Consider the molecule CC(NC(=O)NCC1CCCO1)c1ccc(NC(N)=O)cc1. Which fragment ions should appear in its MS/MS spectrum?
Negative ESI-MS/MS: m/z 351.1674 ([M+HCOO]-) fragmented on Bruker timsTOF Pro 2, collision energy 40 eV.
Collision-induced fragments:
30-100%: 118.066; 161.071
5-30%: 125.073; 143.083
CCS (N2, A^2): 183.6
